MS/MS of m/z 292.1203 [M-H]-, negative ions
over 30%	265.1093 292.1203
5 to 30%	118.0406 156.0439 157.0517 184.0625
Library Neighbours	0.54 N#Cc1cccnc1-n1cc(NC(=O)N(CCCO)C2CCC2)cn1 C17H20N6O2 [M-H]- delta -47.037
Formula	C16H15N5O
Groups	amide, nitrile, pyridine, pyrazole
Smiles	CC1=C(C(=O)Nc2cnn(-c3ncccc3C#N)c2)CCC1
Instrument	Orbitrap ID-X, MSn scans merged into one pseudo-MS2
Collision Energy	stepped or merged NCE 20/30/40/60
